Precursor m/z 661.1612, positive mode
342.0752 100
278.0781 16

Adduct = [2M+Na]+
Neutral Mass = 319.0854
Formula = C14H16F3NO2S
Precursor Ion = C28H32F6N2NaO4S2+
Smiles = CS(=O)C1(CNC(=O)c2cccc(C(F)(F)F)c2)CCC1
Instrument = Bruker timsTOF Pro 2
Collision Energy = stepped 20/40/60 eV
Ccs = 235.5
